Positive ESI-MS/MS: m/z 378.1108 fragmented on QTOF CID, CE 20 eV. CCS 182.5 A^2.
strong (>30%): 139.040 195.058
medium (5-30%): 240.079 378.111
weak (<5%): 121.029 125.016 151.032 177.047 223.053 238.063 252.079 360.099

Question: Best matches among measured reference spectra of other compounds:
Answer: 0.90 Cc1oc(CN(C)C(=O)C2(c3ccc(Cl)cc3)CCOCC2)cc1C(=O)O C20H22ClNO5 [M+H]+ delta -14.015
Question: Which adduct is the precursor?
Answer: [M+H]+
Question: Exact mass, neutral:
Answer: 377.1030
Question: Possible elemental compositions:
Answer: C19H20ClNO5 (+1.4 ppm), C9H19F3N7O2PS (+6.5 ppm), C22H16FNO4 (-7.5 ppm); 122 CHNOPSFCl formulas within 10 ppm
Question: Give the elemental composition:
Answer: C19H20ClNO5
Question: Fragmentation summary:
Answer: 240.079 C12H15ClNO2+, 195.058 C11H12ClO+, 177.047 C11H10Cl+, 151.032 C9H8Cl+, 139.040 C7H7O3+, 125.016 C7H6Cl+, 121.029 C7H5O2+
Question: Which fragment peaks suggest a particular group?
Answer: 125.016 = chlorobenzyl
Question: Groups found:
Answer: carboxylic acid, amide, benzene ring, furan, aryl chloride
Question: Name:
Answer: 5-({[4-(2-chlorophenyl)oxan-4-yl]formamido}methyl)-2-methylfuran-3-carboxylic acid
Question: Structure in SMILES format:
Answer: Cc1oc(CNC(=O)C2(c3ccccc3Cl)CCOCC2)cc1C(=O)O
